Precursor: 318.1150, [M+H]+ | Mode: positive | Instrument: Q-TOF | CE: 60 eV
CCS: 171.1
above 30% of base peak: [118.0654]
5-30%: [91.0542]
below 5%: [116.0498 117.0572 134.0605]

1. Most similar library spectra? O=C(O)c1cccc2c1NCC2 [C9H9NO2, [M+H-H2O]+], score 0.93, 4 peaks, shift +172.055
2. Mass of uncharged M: 317.1086
3. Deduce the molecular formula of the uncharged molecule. C17H19NO3S
4. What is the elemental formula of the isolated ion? C17H20NO3S+
5. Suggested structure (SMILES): COc1cc(C)c(C)cc1S(=O)(=O)N1CCc2ccccc21
